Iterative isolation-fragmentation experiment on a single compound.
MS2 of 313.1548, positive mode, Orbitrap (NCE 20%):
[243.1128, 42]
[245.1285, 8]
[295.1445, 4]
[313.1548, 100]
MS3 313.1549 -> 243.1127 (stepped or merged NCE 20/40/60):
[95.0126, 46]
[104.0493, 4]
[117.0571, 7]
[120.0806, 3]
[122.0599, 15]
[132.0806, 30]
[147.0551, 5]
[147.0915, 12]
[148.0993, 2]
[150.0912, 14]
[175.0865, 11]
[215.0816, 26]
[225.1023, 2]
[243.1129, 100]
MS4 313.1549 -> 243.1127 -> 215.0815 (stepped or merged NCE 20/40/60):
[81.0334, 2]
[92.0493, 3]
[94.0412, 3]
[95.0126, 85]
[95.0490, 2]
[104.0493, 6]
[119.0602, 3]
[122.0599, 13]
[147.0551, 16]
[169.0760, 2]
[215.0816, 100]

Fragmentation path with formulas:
C18H21N2O3+ -(C4H6O)-> C14H15N2O2+ -(C2H4)-> C12H11N2O2+
1. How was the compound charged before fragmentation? [M+H]+
2. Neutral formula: C18H20N2O3
3. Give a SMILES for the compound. CC(C)C(=O)N1CCCc2ccc(NC(=O)c3ccco3)cc21
